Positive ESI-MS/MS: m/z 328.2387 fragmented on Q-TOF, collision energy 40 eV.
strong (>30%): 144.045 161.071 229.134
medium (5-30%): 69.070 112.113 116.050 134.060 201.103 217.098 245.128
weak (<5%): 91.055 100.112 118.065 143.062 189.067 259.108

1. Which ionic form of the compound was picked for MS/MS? [M+H]+
2. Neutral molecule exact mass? 327.2311
3. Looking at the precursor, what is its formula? C20H30N3O+
4. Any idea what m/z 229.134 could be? C14H17N2O+
5. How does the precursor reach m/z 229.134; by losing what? C6H13N
6. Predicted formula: C20H29N3O
7. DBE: 8
8. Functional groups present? amide, tertiary amine, nitrile, benzene ring
9. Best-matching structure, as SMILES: CC(C)(CCN1CCCCCC1)NC(=O)c1cccc(CC#N)c1
